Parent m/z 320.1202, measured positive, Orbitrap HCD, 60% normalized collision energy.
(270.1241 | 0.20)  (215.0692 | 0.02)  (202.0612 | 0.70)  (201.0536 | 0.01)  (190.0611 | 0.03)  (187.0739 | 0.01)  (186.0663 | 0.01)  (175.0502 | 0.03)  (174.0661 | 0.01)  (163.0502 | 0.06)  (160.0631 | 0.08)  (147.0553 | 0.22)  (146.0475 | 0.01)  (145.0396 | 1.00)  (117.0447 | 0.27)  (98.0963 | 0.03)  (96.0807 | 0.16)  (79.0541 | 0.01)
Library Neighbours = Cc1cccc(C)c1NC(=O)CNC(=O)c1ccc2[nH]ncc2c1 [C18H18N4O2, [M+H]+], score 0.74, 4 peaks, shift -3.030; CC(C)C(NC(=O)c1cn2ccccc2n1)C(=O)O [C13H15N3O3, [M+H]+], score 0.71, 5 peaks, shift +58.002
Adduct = [M+H]+
Neutral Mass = 319.1132
Candidate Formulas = C16H15F2N3O2 (-1.0 ppm), C8H19F2N5O4S (+1.1 ppm), C11H21N5O2S2 (-2.3 ppm), C12H24Cl2FNO3 (+3.7 ppm), C9H21NO11 (+4.6 ppm); 28 CHNOPSFCl formulas within 5 ppm
Formula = C16H15F2N3O2
Smiles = O=C(c1cc2ccncc2c(=O)[nH]1)N1CCC2(CC1)CC2(F)F
Name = 3-{1,1-difluoro-6-azaspiro[2.5]octane-6-carbonyl}-2,7-naphthyridin-1-ol
